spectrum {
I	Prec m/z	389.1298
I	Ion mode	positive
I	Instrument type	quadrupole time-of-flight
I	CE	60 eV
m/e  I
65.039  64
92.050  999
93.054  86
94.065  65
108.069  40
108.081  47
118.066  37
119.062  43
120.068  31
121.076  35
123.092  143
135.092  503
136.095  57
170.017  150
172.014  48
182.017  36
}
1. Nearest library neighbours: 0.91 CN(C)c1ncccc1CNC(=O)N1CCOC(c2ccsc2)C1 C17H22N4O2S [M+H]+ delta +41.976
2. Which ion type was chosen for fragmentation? [M+H]+
3. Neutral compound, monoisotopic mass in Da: 388.1215
4. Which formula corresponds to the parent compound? C18H18ClFN6O
5. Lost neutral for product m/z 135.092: C10H8ClFN4O
6. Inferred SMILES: c1(N(C)C)ncccc1CNC(=O)c1nnn(-c2ccc(Cl)cc2F)c1C
